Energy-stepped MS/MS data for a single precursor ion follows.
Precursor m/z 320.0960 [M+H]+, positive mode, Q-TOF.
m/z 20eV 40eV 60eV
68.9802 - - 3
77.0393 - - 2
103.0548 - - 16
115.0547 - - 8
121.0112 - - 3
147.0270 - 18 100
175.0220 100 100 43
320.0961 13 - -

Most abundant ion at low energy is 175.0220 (C10H7OS+); at high energy it is 147.0270 (C9H7S+).
Q: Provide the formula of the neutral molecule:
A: C16H17NO4S
Q: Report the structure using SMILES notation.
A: COC(=O)C1(NC(=O)c2sc3ccccc3c2C)CCOC1
